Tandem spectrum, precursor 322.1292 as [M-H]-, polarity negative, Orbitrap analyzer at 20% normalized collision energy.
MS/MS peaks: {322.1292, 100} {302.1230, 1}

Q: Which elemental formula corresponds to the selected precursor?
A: C14H22F2NO3S-
Q: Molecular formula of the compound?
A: C14H23F2NO3S
Q: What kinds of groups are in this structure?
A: amide; sulfonamide
Q: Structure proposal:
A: O=C(NS(=O)(=O)CC1CCCCC1)C1CCCC1C(F)F
